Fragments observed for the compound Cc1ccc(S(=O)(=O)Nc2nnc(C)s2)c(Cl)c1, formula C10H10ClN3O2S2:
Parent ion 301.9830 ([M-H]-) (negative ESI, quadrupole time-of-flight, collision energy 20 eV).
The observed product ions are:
peaks = {113.006: 64, 188.978: 157, 228.985: 915, 301.984: 1000}
CCS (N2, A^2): 163.8
